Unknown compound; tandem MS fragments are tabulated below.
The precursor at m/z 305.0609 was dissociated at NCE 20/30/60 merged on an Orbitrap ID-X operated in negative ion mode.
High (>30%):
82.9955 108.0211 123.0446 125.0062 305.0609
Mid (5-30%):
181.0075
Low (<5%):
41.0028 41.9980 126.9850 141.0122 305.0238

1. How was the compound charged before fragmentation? [M-H]-
2. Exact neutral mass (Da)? 306.0674
3. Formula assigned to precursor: C14H13N2O4S-
4. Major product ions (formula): 181.0075 C7H5N2O2S-, 123.0446 C7H7O2-, 108.0211 C6H4O2-, 82.9955 C4H3S-, 41.0028 C2HO-
5. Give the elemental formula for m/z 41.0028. C2HO-
6. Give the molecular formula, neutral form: C14H14N2O4S
7. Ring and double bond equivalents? 9
8. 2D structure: COc1ccccc1OCC(=O)NNC(=O)c1cccs1
9. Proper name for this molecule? N'-[2-(2-methoxyphenoxy)acetyl]-2-thiophenecarbohydrazide
